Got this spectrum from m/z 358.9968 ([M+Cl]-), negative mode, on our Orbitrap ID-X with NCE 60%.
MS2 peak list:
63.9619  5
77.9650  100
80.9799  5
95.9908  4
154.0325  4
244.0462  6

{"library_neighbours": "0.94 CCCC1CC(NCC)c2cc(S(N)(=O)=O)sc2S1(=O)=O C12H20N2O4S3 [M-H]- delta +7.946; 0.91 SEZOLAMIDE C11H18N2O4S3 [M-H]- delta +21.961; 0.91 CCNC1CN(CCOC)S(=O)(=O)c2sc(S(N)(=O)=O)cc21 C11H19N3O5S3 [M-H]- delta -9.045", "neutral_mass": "324.0272", "formula": "C10H16N2O4S3", "precursor_ion": "C10H16ClN2O4S3-", "smiles": "CCNC1CC(C)S(=O)(=O)c2sc(S(N)(=O)=O)cc21", "name": "dorzolamide"}
